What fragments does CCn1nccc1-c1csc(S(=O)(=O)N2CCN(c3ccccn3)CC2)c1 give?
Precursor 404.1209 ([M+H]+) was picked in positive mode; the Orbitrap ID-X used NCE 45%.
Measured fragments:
small | 108.0678 [C6H8N2+] / 133.0756 [C8H9N2+] / 135.0915 [C8H11N2+] / 177.0480 [C9H9N2S+] / 404.1220
medium | 107.0599 [C6H7N2+] / 119.0600 [C7H7N2+] / 121.0756 [C7H9N2+] / 162.1024 [C9H12N3+]
large | 95.0599 [C5H7N2+]
